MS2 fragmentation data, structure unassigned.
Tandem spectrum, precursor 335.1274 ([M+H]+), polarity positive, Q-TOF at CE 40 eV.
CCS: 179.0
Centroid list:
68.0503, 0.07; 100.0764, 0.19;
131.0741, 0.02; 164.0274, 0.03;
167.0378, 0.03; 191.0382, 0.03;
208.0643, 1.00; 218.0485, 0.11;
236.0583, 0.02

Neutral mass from [M+H]+: 335.1274 - 1.0073 = 334.1201 Da.
Note: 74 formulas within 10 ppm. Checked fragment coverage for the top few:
C11H16F2N6O4 0.0 ppm, 98%
C13H22N2O6S +0.8 ppm, 100%
C16H19ClN4O2 +1.4 ppm, 100%
C15H19N4O3P +1.9 ppm, 100%
C14H15FN6O3 +3.5 ppm, 100%
Product-ion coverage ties C16H19ClN4O2 with C13H22N2O6S; formula assigned as C16H19ClN4O2 (+1.4 ppm, RDBE 9).
Candidate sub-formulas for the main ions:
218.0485 C11H9ClN3+, loss of C5H11NO2
208.0643 C10H11ClN3+, loss of C6H9NO2
100.0764 C5H10NO+, loss of C11H10ClN3O
68.0503 C4H6N+, loss of C12H14ClN3O2
Here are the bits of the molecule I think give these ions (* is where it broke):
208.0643 *Nc1cc(C)n(-c2cccc(Cl)c2)n1
100.0764 *C1CC(OC)CN1
68.0503 *C1CNC(*)C1
These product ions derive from COC1CNC(C(=O)Nc2cc(C)n(-c3cccc(Cl)c3)n2)C1, molecular formula C16H19ClN4O2.
